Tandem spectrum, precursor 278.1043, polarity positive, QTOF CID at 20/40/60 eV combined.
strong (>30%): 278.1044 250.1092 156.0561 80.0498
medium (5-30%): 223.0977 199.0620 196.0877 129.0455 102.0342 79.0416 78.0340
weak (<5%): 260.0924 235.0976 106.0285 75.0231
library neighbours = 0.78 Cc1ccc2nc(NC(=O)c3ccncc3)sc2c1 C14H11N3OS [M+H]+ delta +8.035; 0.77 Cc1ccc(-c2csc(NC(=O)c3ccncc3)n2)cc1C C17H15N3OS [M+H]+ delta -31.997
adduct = [M+H]+
formula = C15H11N5O
fragments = 260.0924 C15H10N5+, 250.1092 C14H12N5+, 199.0620 C10H7N4O+, 156.0561 C9H6N3+, 80.0498 C5H6N+, 79.0416 C5H5N+, 78.0340 C5H4N+
groups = amide; pyridine; pyrimidine
smiles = O=C(Nc1ccc(-c2cncnc2)cn1)c1ccncc1
name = N-[5-(pyrimidin-5-yl)pyridin-2-yl]pyridine-4-carboxamide
